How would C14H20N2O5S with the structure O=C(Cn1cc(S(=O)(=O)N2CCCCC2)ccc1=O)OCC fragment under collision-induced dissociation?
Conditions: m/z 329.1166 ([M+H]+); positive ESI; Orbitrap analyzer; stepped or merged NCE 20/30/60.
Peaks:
**Big peaks (over 30%)** 283.075 [C12H15N2O4S+] 329.116 [C14H21N2O5S+] 255.080 [C11H15N2O3S+]
**Mid-size peaks (5 to 30%)** 191.118 84.081 [C5H10N+] 200.001 [C7H6NO4S+] 108.044 [C6H6NO+] 80.049 [C5H6N+] 163.123 124.039 [C6H6NO2+] 161.107 148.042 [C5H10NO2S+]
